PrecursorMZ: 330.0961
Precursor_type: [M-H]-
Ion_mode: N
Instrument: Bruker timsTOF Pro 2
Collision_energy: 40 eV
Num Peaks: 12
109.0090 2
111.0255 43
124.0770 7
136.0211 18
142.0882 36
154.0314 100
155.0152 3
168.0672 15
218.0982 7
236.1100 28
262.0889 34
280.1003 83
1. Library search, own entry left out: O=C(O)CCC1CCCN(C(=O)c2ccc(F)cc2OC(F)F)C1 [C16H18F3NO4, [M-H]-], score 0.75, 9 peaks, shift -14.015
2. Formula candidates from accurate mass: C15H16F3NO4 (+0.7 ppm), C10H14FN7O5 (-2.0 ppm), C10H19F2N3O5S (+6.1 ppm); 61 CHNOPSFCl formulas within 10 ppm
3. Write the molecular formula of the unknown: C15H16F3NO4
4. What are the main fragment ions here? 280.1003 C14H15FNO4-; 262.0889 C14H13FNO3-; 154.0314 C7H5FNO2-; 142.0882 C7H12NO2-; 111.0255 C6H4FO-
5. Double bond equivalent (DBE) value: 7
6. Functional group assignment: carboxylic acid, amide, benzene ring, aryl fluoride
7. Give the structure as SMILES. O=C(NC1CCC(C(=O)O)CC1)c1ccc(F)cc1OC(F)F
